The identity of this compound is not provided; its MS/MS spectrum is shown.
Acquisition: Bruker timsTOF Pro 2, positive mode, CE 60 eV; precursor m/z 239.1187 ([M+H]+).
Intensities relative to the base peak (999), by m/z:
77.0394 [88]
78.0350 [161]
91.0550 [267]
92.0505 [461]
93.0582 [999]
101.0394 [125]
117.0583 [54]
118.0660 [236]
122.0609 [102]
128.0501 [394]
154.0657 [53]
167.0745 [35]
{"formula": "C15H14N2O", "smiles": "Cc1ccc(C(=O)N2CCc3ccccc32)cn1"}
